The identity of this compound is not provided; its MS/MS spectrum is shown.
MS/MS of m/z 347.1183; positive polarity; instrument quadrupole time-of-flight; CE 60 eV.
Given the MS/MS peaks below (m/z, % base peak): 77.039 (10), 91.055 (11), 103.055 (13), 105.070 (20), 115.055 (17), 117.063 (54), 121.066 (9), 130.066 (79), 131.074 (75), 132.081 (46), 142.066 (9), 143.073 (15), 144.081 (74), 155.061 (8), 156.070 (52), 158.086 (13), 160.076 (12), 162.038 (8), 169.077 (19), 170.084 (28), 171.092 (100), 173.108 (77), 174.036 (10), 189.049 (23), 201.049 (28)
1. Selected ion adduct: [M+H]+
2. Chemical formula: C16H18N4O3S
3. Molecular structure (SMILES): n1(-c2ccc(C)cc2C)ccnc1S(=O)(=O)Cc1noc(CC)n1
